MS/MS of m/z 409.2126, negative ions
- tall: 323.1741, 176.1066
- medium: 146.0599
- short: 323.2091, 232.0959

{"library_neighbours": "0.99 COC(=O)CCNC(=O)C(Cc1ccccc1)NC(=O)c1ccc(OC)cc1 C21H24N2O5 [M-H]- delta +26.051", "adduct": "[M-H]-", "candidate_formulas": "C24H30N2O4 (-1.7 ppm), C17H32F6N2S (+2.0 ppm), C24H36ClFS (-2.8 ppm), C11H29F3N8O5 (-3.5 ppm); 38 CHNOPSFCl formulas within 5 ppm", "formula": "C24H30N2O4", "smiles": "COC(=O)CCNC(=O)C(Cc1ccccc1)NC(=O)c1ccc(C(C)(C)C)cc1", "instrument": "Orbitrap ID-X", "collision_energy": "NCE 20"}
